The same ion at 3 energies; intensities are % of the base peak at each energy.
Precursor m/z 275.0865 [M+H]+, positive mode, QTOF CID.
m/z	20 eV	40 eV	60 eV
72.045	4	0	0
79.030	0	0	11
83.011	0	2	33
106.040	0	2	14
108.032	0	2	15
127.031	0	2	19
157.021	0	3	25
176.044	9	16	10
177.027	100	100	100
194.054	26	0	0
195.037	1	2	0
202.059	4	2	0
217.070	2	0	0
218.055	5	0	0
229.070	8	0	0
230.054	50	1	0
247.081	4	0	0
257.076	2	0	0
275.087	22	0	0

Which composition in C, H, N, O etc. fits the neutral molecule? C9H9F3N6O. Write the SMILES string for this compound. FC(F)(F)Cn1ccc(C(=O)NCc2c[nH]nn2)n1. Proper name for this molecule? N-[(1H-1,2,3-triazol-4-yl)methyl]-1-(2,2,2-trifluoroethyl)-1H-pyrazole-3-carboxamide.
